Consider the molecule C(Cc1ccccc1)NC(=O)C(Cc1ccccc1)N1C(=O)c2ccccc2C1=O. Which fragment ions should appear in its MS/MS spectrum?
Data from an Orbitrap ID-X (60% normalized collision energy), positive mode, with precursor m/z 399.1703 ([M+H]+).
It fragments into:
<x>250.086 232.076 223.075 205.065 204.081 195.080 130.029 105.070 103.054</x>
<rel_int>10.3 100.0 7.5 13.2 3.5 5.8 9.8 9.4 37.7</rel_int>
<ion>"C16H12NO2+" "C16H10NO+" "" "C15H9O+" "C15H10N+" "" "C8H4NO+" "C8H9+" "C8H7+"</ion>
